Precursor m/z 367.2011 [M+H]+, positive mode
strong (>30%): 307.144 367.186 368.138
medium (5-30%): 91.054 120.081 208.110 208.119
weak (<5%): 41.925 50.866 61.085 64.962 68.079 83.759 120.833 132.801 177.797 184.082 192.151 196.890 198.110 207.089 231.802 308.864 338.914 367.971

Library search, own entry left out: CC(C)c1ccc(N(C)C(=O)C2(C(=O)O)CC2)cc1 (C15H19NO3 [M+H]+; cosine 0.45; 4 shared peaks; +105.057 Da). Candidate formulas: C22H26N2O3 (-1.4 ppm), C22H29ClF2 (+3.4 ppm), C18H22N8O (+5.9 ppm); 50 CHNOPSFCl formulas within 10 ppm. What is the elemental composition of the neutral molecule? C22H26N2O3. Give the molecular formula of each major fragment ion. 307.144 C19H19N2O2+; 120.081 C8H10N+; 91.054 C7H7+. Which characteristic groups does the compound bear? amide; lactam; benzene ring. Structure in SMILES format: CC(C)OCc1ccc(CNC(=O)C2CC(=O)N(c3ccccc3)C2)cc1. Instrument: Bruker timsTOF Pro 2. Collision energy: 20 eV. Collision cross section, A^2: 192.2.
